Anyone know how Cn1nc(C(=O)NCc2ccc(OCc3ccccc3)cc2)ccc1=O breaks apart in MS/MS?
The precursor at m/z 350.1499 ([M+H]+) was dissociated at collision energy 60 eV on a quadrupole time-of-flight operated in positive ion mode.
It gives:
77.0386 / 80 [C6H5+]
91.0547 / 999 [C7H7+]
95.0492 / 112 [C6H7O+]
122.0600 / 141 [C7H8NO+]
122.0719 / 27 [C6H8N3+]
CCS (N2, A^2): 280.6
